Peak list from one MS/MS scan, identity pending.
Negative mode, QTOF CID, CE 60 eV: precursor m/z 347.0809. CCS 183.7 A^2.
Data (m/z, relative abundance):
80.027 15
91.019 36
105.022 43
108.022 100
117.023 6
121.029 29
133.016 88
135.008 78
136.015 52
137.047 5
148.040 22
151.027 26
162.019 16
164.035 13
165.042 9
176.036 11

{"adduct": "[M-H]-", "formula": "C17H17ClN2O4", "smiles": "COc1ccc(C(=O)NCCNC(=O)c2ccccc2Cl)c(O)c1"}
